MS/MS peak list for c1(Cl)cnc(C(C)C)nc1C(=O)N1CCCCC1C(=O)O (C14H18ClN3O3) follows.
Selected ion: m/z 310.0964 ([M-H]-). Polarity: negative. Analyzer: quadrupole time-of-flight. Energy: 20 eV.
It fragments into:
**+++ > 30 %** 155.0376 [C7H8ClN2-]
**++ 5–30 %** 238.1103 [C12H17ClN3-],310.0967 [C14H17ClN3O3-]
**+ ≤ 5 %** 202.1355 [C12H16N3-]
